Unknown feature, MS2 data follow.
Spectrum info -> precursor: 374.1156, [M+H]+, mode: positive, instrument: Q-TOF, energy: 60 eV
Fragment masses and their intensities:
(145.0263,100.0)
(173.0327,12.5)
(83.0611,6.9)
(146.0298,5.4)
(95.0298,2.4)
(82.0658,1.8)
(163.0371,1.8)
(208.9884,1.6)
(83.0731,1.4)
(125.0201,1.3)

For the [M+H]+ case the neutral comes to 374.1156 - 1.0073 = 373.1083 Da.
Formula: C16H18F3N3O2S, +3.1 ppm, RDBE 8 (one of 114 candidates at 10 ppm).
Main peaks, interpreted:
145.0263 C7H4F3+, loss of C9H15N3O2S
83.0611 C4H7N2+, loss of C12H12F3NO2S
Record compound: 4-(5-methyl-1H-imidazol-1-yl)-1-[4-(trifluoromethyl)benzenesulfonyl]piperidine [C16H18F3N3O2S] Cc1cncn1C1CCN(S(=O)(=O)c2ccc(C(F)(F)F)cc2)CC1
